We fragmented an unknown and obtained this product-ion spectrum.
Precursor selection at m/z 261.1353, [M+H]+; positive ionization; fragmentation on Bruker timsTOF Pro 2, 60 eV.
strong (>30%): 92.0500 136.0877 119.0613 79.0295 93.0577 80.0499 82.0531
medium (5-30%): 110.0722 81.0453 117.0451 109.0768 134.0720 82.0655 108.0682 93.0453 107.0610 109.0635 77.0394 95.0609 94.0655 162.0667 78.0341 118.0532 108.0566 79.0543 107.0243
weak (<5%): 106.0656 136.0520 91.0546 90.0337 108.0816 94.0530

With [M+H]+ as the ion type, we get M = 261.1353 - 1.0073 = 260.1280.
Accurate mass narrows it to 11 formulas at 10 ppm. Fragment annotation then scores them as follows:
C10H17FN4O3 -1.7 ppm, 83%
C13H16N4O2 +2.7 ppm, 100%
C11H21N2O3P -3.7 ppm, 69%
C12H21ClN2O2 -4.4 ppm, 39%
C8H17ClN8 +6.0 ppm, 85%
Given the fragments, C13H16N4O2 is the most plausible formula (+2.7 ppm; RDBE 8).
Diagnostic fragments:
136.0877 C7H10N3+, loss of C6H7NO2
119.0613 C7H7N2+, loss of C6H10N2O2
93.0577 C6H7N+, loss of C7H10N3O2
92.0500 C6H6N+, loss of C7H11N3O2
79.0295 C4H3N2+, loss of C9H14N2O2
Which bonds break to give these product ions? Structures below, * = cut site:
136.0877 *Nc1ccc(C2CC2)nn1
119.0613 *c1ccc(C2CC2)nn1
79.0295 *c1ccc(*)nn1
Conclusion: 1-(6-cyclopropylpyridazin-3-yl)-3-(1-hydroxypent-4-yn-2-yl)urea, C13H16N4O2, C1CC1c1ccc(NC(=O)NC(CO)CC#C)nn1.
